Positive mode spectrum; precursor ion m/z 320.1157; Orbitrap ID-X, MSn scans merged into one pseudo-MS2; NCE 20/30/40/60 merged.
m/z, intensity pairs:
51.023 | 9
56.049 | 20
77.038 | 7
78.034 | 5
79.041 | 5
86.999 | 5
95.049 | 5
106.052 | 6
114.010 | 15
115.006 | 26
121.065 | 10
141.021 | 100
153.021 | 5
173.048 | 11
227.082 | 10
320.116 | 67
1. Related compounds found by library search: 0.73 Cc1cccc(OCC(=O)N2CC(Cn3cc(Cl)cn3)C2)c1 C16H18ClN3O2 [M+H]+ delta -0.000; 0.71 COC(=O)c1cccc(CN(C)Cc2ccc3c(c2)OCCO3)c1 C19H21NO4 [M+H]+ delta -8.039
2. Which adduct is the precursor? [M+H]+
3. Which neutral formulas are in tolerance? C16H18ClN3O2 (-1.0 ppm), C11H19Cl2N7 (+1.6 ppm), C8H20Cl2FN7O (-1.9 ppm), C14H22FNO2S2 (+2.6 ppm); 23 CHNOPSFCl formulas within 5 ppm
4. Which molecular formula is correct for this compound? C16H18ClN3O2
5. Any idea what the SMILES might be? CC(Oc1ccccc1)C(=O)N1CC(Cn2cc(Cl)cn2)C1
